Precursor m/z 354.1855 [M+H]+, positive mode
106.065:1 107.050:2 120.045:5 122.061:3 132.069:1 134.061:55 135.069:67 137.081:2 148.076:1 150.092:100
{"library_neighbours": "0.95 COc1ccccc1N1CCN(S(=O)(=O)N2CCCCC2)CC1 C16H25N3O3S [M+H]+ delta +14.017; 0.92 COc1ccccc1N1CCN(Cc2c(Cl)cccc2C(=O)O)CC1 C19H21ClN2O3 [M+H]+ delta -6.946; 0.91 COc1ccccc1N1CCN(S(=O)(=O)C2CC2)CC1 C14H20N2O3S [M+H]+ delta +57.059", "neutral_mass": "353.1773", "formula": "C17H27N3O3S", "precursor_ion": "C17H28N3O3S+", "fragments": "150.092 C9H12NO+; 135.069 C8H9NO+; 134.061 C8H8NO+; 120.045 C7H6NO+", "smiles": "COc1ccccc1N1CCN(S(=O)(=O)N2CCCCCC2)CC1", "instrument": "Bruker timsTOF Pro 2", "collision_energy": "60 eV", "ccs": "182.6"}
